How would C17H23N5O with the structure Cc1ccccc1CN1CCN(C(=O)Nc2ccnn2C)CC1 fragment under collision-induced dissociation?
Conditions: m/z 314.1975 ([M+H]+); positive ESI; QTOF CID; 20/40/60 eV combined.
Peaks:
77.0391 (10), 79.0548 (9), 85.0765 (3), 103.0548 (8), 105.0703 (100), 124.0509 (30), 191.1545 (75)
Collision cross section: 178.6
